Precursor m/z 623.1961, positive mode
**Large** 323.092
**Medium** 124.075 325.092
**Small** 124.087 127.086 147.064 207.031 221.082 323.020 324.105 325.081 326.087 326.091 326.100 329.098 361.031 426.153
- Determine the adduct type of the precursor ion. [2M+Na]+
- What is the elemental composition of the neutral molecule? C14H18ClFN2O2
- Can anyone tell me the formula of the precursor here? C28H36Cl2F2N4NaO4+
- Fragment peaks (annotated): 124.075 C7H10NO+
- Identify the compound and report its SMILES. CC(NC(=O)N1CCCC1CO)c1c(F)cccc1Cl
- Instrument: Bruker timsTOF Pro 2
- Energy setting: 60 eV
- Collision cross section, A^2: 233.4
